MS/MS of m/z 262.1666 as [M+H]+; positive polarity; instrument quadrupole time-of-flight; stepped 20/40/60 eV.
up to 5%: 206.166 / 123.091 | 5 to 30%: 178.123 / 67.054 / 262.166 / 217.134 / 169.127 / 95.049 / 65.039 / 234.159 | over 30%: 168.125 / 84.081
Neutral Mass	261.1590
Precursor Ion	C13H20N5O+
Fragments	178.123 C11H16NO+; 168.125 C7H14N5+; 84.081 C5H10N+
Diagnostic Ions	84.081 = tetrahydropyridinium (piperidine type)
Formula	C13H19N5O
Rdbe	7
Groups	amide; piperidine
Smiles	O=C(C1CC12CC2)N1CCCCC1Cc1nn[nH]n1
Name	1-{spiro[2.2]pentane-1-carbonyl}-2-[(2H-1,2,3,4-tetrazol-5-yl)methyl]piperidine
